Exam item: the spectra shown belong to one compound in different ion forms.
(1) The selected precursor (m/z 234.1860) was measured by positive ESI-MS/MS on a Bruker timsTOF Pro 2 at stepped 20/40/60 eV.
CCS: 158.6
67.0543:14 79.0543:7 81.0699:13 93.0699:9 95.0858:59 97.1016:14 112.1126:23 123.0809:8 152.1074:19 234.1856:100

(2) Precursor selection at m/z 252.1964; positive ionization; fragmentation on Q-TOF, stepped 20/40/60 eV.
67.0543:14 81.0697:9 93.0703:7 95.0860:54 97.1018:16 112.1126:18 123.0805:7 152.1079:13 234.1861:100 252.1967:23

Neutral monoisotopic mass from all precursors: 251.1893 from 234.1860 as [M+H-H2O]+, 251.1891 from 252.1964 as [M+H]+.
Q: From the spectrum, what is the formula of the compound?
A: C15H25NO2
Q: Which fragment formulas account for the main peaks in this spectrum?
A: from the [M+H-H2O]+ precursor, 152.1074 C9H14NO+, 112.1126 C7H14N+, 97.1016 C7H13+, 95.0858 C7H11+, 67.0543 C5H7+
Q: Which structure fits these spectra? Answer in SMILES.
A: O=C(CC1=CCCCC1)NCC1CCCC(O)C1
